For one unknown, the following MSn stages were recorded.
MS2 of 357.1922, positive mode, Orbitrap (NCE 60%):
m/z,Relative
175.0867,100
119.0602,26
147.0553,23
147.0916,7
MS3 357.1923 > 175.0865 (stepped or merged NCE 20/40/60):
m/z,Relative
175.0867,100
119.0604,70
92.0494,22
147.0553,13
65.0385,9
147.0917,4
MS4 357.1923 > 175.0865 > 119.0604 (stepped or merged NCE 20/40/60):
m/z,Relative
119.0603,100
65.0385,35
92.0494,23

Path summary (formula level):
C19H25N4O3+ -(C9H14N2O2)-> C10H11N2O+ -(C3H4O)-> C7H7N2+
1. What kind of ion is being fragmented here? [M+H]+
2. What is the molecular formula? C19H24N4O3
3. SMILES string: CCn1c(=O)n(CC(=O)N2CCCC3C(=O)N(C)CC32)c2ccccc21
